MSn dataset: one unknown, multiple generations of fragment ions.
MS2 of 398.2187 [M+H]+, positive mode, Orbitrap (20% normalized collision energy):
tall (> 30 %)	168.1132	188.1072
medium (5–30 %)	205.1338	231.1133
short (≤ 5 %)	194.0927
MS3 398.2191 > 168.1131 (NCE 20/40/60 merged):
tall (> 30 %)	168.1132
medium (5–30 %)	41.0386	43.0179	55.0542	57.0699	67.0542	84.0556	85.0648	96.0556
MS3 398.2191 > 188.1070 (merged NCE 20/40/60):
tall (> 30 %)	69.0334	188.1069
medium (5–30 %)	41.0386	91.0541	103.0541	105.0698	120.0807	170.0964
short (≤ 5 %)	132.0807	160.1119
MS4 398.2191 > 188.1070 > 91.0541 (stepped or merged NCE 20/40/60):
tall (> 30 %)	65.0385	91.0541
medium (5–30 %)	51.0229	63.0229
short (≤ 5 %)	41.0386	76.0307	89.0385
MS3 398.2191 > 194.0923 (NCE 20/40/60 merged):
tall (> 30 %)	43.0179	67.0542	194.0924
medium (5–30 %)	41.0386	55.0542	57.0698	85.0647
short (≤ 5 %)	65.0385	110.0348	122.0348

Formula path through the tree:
C21H28N5O3+ -(C13H14N2O2)-> C8H14N3O+
C21H28N5O3+ -(C9H14N4O2)-> C12H14NO+ -(C5H7NO)-> C7H7+
C21H28N5O3+ -(C12H16N2O)-> C9H12N3O2+
Q: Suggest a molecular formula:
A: C21H27N5O3
Q: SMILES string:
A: O1CCCC1Cn1cc(NC(=O)NC(CN2CCCC2=O)c2ccccc2)cn1
